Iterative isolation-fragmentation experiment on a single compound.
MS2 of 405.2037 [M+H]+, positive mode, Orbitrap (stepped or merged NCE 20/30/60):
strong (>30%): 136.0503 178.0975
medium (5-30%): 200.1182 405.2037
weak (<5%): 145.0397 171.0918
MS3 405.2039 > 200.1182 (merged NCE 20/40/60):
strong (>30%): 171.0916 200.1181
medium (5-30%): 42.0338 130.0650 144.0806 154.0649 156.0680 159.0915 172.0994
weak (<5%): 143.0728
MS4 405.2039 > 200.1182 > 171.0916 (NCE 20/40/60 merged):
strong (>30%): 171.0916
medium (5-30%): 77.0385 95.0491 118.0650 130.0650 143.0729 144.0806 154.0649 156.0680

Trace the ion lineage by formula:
C22H25N6O2+ -(C10H11N3O2)-> C12H14N3+ -(CH3N)-> C11H11N2+
1. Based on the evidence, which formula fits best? C22H24N6O2
2. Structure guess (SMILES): Cn1nc2c(c1NC(=O)C(=O)N1CCc3c(cnn3-c3ccccc3)C1)CCCC2
